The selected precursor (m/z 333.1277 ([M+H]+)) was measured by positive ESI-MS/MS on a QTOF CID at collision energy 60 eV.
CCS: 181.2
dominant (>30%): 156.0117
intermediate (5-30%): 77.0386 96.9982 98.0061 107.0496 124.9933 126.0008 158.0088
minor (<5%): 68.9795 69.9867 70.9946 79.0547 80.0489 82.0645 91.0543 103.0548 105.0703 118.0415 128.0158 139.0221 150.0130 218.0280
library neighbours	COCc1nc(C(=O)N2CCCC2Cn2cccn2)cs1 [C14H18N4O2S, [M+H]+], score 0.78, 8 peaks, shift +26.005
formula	C17H20N2O3S
smiles	COCc1nc(C(=O)N2CCC(Oc3ccccc3)CC2)cs1
